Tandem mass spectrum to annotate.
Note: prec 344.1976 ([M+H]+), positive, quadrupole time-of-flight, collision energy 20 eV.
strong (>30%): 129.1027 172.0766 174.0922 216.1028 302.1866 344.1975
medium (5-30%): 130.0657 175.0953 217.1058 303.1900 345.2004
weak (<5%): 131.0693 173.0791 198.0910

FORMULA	C19H25N3O3
GROUPS	amide; lactam; benzene ring; piperazine
SMILES	CC(=O)N1CC(CCC(=O)N2CC(=O)NCC2(C)C)c2ccccc21
